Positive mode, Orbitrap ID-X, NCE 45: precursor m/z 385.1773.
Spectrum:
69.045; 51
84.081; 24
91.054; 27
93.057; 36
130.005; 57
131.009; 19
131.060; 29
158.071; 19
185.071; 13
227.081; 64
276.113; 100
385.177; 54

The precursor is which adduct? [M+H]+
Write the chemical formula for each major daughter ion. 131.060 C8H7N2+, 93.057 C6H7N+, 91.054 C7H7+, 69.045 C3H5N2+
Which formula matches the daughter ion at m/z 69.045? C3H5N2+
Interpret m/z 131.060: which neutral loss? C14H14N4O
Q: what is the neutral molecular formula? C22H20N6O
Molecular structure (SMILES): C(C(=O)Nc1ccc(Nc2cc(-n3ccnc3)nc(C)n2)cc1)c1ccccc1
